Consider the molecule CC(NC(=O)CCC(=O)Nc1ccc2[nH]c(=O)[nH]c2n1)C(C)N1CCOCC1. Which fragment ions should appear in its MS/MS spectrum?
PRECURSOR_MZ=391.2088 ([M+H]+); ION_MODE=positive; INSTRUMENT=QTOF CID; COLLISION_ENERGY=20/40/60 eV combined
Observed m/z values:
ABUNDANT (> 30 %):
391.2094 [C18H27N6O4+] 142.1235 [C8H16NO+]
LESS ABUNDANT (5–30 %):
304.1413 [C14H18N5O3+] 100.0403 [C4H6NO2+] 187.0622 [C9H7N4O+] 154.0870 [C8H12NO2+] 233.0685 [C10H9N4O3+] 134.0355 [C6H4N3O+] 205.0731 [C9H9N4O2+] 241.1557 [C12H21N2O3+]
LOW ABUNDANCE (≤ 5 %):
232.0838 [C10H10N5O2+] 151.0620 [C6H7N4O+] 214.0729 [C10H8N5O+] 72.0822 [C4H10N+] 126.0922 [C7H12NO+]
Ion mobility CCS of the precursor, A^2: 194.3
